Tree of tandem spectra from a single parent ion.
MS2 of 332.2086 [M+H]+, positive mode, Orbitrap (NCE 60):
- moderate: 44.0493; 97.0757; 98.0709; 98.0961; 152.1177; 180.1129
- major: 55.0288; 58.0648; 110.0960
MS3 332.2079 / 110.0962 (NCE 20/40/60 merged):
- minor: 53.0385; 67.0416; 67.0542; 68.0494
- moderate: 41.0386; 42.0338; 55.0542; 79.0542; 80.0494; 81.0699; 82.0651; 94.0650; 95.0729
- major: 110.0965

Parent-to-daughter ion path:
C17H26N5O2+, minus C10H14N4O2 gives C7H12N+
FORMULA	C17H25N5O2
SMILES	Cc1cnc(OCC2CCCN(Cc3nc(C(C)C)no3)C2)nc1
